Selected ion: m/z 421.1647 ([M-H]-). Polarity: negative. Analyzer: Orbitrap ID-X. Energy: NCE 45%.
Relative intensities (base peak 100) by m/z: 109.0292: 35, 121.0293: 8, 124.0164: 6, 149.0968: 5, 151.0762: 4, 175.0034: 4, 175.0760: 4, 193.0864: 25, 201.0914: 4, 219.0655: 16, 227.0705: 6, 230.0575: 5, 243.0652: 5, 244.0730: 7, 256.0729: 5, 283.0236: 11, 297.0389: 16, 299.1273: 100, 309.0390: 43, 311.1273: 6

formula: C25H26O6
rdbe: 13
np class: Shikimates and Phenylpropanoids > Flavonoids > Flavones
smiles: CC(C)=CCc1c(-c2ccc(O)cc2O)oc2c(CC=C(C)C)c(O)cc(O)c2c1=O
name: Mulberrin
